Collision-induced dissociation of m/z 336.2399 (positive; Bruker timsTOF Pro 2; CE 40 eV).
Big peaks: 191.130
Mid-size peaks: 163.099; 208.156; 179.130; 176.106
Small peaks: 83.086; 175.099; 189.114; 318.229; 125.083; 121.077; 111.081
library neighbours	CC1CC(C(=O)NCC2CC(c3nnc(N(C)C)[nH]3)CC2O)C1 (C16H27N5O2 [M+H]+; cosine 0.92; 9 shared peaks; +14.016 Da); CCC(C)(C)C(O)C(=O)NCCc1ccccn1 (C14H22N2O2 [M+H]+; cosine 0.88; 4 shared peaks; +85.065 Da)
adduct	[M+H]+
neutral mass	335.2321
candidate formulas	C17H29N5O2 (+1.5 ppm), C14H30FN5O3 (-1.9 ppm), C15H34N3O3P (-3.4 ppm), C12H30ClN9 (+4.0 ppm), C15H28F3N5 (+8.8 ppm); 11 CHNOPSFCl formulas within 10 ppm
formula	C17H29N5O2
fragments	208.156 C10H18N5+, 191.130 C10H15N4+, 163.099 C8H11N4+
groups	amide, alcohol
smiles	CN(C)c1nnc(C2CC(O)C(CNC(=O)C3CC(C)(C)C3)C2)[nH]1
